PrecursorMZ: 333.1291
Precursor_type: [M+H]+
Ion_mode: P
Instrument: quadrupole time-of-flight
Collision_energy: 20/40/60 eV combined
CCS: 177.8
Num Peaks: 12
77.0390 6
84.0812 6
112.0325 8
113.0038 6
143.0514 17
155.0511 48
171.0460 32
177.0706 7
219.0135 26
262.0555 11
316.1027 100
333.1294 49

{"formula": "C14H21FN2O4S", "smiles": "COc1cc(F)c(S(=O)(=O)N2CCCCC2CN)cc1OC"}
